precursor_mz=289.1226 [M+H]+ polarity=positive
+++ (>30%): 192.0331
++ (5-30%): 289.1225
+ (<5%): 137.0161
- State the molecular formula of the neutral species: C15H17ClN4
- Top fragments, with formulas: 192.0331 C9H7ClN3+
- Output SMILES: Clc1ccc(-n2ncc(CNC3CC4(CC4)C3)n2)cc1
- Instrument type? Bruker timsTOF Pro 2
- Collision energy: 20 eV
- Collision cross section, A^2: 176.1
